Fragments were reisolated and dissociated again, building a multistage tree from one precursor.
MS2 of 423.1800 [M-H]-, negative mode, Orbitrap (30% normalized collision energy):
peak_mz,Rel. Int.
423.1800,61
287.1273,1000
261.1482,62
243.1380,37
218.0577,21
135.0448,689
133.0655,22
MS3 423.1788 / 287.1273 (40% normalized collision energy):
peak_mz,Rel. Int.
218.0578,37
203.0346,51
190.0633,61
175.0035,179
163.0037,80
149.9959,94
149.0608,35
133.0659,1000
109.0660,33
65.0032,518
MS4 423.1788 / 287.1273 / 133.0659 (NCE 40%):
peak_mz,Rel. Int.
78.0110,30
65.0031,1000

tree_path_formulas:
C25H27O6-, minus C8H8O2 gives C17H19O4-
1. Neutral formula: C25H28O6
2. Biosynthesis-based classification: Shikimates and Phenylpropanoids > Flavonoids > Flavanones
3. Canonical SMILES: CC(C)=CCc1c(O)c(CC=C(C)C)c2c(c1O)C(=O)CC(c1cc(O)cc(O)c1)O2
4. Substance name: Monotesone B
